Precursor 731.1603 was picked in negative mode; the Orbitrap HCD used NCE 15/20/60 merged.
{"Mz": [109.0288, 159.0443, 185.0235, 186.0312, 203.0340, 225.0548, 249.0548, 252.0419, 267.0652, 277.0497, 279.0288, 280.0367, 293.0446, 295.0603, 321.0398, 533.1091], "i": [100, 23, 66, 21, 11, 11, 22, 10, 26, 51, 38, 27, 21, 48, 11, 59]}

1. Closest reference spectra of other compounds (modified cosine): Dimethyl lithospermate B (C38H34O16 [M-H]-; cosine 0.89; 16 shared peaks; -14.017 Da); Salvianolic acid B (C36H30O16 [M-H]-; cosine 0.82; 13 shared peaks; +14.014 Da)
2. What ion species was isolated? [M-H]-
3. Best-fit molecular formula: C37H32O16
4. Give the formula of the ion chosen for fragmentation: C37H31O16-
5. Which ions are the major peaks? 533.1091 C28H21O11-; 185.0235 C11H5O3-; 109.0288 C6H5O2-
6. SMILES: COC(=O)C(Cc1ccc(O)c(O)c1)OC(=O)C1c2c(C=CC(=O)OC(Cc3ccc(O)c(O)c3)C(=O)O)ccc(O)c2OC1c1ccc(O)c(O)c1
7. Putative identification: 9''-Methyl salvianolate B
